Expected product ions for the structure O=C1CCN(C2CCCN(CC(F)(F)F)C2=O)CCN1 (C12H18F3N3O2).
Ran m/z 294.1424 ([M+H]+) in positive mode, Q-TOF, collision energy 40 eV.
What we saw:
(98.0604,67%) "C5H8NO+"
(112.0755,7%) "C6H10NO+"
(125.1074,12%) "C7H13N2+"
(152.0686,100%) "C6H9F3N+"
(167.1179,5%) "C9H15N2O+"
(181.0953,14%) "C7H12F3N2+"
(193.0947,11%) "C8H12F3N2+"
(209.0899,42%) "C8H12F3N2O+"
(221.0902,12%) "C9H12F3N2O+"
(223.1058,24%) "C9H14F3N2O+"
(252.1321,6%) "C10H17F3N3O+"
Collision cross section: 163.3
